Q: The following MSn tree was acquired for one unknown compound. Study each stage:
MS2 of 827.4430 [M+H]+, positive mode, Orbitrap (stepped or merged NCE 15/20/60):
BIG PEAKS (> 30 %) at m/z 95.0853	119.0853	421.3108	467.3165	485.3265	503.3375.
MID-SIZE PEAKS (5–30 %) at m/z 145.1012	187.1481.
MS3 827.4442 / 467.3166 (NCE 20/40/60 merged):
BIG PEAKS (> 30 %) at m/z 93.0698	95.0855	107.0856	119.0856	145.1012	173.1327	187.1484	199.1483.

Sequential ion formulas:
C42H67O16+, minus C12H24O12 gives C30H43O4+
Which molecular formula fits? C42H66O16. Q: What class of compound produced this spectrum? Prenol lipids / Terpene glycosides. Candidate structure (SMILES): CC1CCC2(C(=O)OC3OC(COC4OC(CO)C(O)C(O)C4O)C(O)C(O)C3O)CCC3(C)C(=CCC4C5(C)CCC(O)C(C)(C(=O)O)C5CCC43C)C2C1(C)O.
